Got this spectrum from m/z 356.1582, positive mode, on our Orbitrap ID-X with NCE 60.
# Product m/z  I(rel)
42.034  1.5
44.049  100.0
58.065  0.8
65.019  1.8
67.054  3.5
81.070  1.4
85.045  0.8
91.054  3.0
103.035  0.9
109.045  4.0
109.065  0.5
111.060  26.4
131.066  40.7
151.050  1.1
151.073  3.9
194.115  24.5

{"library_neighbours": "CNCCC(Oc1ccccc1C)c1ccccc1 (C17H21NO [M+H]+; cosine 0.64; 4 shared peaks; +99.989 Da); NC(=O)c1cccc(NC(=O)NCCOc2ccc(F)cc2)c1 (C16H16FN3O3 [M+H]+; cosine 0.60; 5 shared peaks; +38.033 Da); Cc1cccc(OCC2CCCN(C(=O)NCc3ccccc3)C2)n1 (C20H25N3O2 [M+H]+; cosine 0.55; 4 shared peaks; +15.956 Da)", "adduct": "[M+H]+", "formula": "C17H20F3N3O2", "smiles": "CN(Cc1nnc(-c2ccccc2O)o1)C1CCC(C(F)(F)F)CC1"}
